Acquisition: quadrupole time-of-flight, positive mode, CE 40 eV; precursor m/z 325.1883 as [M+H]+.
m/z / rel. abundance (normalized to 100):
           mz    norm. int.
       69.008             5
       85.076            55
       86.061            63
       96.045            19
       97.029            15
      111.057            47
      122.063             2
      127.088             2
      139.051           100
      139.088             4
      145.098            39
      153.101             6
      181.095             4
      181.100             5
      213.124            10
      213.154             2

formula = C15H24N4O4
smiles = C(=O)(CCCc1nc(CCC)no1)N1CCOC(C(=O)NC)C1
